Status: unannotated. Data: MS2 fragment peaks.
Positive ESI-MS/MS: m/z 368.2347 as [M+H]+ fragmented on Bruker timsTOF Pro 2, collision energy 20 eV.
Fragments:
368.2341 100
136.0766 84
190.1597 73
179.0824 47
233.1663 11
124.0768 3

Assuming [M+H]+, what neutral mass results? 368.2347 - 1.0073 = 367.2274 Da.
Of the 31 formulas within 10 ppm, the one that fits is C22H29N3O2 (+3.9 ppm, RDBE 10).
Going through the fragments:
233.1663 C14H21N2O+, loss of C8H9NO
190.1597 C13H20N+, loss of C9H10N2O2
179.0824 C9H11N2O2+, loss of C13H19N
136.0766 C8H10NO+, loss of C14H20N2O
Putative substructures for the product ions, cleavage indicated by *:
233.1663 *NC(=O)N1CCCC(C)(c2ccccc2)CC1
190.1597 *N1CCCC(C)(c2ccccc2)CC1
179.0824 *C(=O)NCc1ccc(C)n(C)c1=O
136.0766 *Cc1ccc(C)n(C)c1=O
Answer: C22H29N3O2, Cc1ccc(CNC(=O)N2CCCC(C)(c3ccccc3)CC2)c(=O)n1C
Can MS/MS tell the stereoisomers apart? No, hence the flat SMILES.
